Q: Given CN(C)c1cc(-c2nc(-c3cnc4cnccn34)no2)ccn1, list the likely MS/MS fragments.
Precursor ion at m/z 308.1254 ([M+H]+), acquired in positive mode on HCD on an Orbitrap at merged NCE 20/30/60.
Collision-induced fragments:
80.0494 : 171 = C5H6N+
93.0572 : 45
94.0650 : 331
107.0603 : 258 = C6H7N2+
121.0760 : 214 = C7H9N2+
122.0837 : 1000 = C7H10N2+
139.0865 : 62
149.0708 : 734
150.0783 : 21
154.0736 : 318
161.0457 : 55
308.1259 : 495 = C15H14N7O+
